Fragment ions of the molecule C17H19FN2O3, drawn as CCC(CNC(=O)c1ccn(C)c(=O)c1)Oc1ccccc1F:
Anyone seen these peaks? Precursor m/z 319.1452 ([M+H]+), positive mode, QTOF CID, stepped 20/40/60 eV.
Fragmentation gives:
319.146 <100>[C17H20FN2O3+] 136.076 <86>[C8H10NO+] 207.114 <56> 109.053 <46>[C6H7NO+] 136.040 <44> 153.066 <31>[C7H9N2O2+] 80.050 <16>[C5H6N+] 108.045 <13>
CCS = 176.8
